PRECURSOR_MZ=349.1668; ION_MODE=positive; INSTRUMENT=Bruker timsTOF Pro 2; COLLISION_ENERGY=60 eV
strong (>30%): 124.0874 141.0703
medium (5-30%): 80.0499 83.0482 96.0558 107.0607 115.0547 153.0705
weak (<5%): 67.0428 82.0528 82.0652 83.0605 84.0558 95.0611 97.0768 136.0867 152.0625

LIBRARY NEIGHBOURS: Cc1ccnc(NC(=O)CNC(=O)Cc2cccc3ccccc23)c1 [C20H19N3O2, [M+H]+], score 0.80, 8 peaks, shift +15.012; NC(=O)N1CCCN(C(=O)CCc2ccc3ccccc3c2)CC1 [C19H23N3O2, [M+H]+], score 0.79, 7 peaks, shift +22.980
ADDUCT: [M+H]+
FORMULA: C20H20N4O2
GROUPS: amide; benzene ring; pyrazole
SMILES: c1(NC(=O)CNC(=O)Cc2cccc3ccccc23)cc(C2CC2)n[nH]1
